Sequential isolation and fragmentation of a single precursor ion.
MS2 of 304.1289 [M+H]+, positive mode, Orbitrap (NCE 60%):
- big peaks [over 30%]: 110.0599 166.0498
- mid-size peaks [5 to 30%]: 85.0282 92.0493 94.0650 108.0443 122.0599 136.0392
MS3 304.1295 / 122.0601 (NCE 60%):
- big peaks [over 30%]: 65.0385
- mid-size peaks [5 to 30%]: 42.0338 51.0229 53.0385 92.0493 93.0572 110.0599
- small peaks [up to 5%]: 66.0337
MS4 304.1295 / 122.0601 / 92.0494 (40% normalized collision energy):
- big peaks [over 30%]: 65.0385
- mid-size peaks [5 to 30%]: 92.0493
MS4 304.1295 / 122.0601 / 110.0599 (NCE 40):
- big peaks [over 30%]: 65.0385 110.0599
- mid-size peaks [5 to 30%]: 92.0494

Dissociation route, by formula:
C15H18N3O4+, minus C8H10N2O3 gives C7H8NO+, minus CH2O gives C6H6N+
C15H18N3O4+, minus C8H10N2O3 gives C7H8NO+, minus C gives C6H8NO+
FORMULA	C15H17N3O4
SMILES	COc1ccc(C(=O)NCc2cccnc2OC)c(OC)n1
NAME	2,6-DIMETHOXY-N-[(2-METHOXYPYRIDIN-3-YL)METHYL]PYRIDINE-3-CARBOXAMIDE
